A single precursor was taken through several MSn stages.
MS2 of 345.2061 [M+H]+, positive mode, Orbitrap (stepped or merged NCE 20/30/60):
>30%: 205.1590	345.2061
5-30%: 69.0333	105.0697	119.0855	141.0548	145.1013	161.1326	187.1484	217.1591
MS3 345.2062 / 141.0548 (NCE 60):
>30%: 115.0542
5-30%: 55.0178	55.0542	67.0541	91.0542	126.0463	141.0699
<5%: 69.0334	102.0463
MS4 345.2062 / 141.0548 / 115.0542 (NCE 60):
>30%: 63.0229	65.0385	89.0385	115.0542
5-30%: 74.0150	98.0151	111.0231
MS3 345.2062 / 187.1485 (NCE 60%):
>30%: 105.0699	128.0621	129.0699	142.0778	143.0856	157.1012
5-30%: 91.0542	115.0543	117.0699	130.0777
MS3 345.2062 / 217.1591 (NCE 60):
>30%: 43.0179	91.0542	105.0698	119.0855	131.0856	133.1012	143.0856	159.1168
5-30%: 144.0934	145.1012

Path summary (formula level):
C21H29O4+, minus C14H20O gives C7H9O3+
C21H29O4+, minus C7H10O4 gives C14H19+
C21H29O4+, minus C6H8O3 gives C15H21O+
Q: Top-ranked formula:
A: C21H28O4
Q: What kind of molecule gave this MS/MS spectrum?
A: Organoheterocyclic compounds > Naphthopyrans
Q: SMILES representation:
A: CC1CC(=O)C2=C(O1)OC1(C)CCC3C(C)(C)C=CC(=O)C3(C)C1C2
